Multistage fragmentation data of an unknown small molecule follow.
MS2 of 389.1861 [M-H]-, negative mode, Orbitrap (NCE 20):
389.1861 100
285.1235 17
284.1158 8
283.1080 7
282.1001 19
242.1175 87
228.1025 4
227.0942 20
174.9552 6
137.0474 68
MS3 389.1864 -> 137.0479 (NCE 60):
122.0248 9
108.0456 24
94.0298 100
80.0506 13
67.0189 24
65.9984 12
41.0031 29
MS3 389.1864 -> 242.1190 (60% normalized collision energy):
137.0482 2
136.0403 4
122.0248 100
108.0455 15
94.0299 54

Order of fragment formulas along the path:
C24H25N2O3- -(C17H18NO)-> C7H7NO2-
C24H25N2O3- -(C9H9NO)-> C15H16NO2-
1. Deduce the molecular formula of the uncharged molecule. C24H26N2O3
2. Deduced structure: Cc1ccc(COc2cn(CC(=O)NCCc3ccccc3)c(C)cc2=O)cc1
